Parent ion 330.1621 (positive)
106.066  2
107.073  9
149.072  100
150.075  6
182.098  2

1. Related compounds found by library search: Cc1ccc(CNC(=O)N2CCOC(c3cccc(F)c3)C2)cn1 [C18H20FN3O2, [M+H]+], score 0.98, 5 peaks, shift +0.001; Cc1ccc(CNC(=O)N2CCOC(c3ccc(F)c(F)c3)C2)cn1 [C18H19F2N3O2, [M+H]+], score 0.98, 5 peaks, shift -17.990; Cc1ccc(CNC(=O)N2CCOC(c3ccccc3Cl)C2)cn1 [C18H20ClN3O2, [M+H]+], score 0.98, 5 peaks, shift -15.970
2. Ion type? [M+H]+
3. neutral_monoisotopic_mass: 329.1540
4. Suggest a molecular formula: C18H20FN3O2
5. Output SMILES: Cc1ccc(CNC(=O)N2CCOC(c3ccccc3F)C2)cn1
6. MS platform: Bruker timsTOF Pro 2
7. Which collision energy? 40 eV
8. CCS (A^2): 182.6
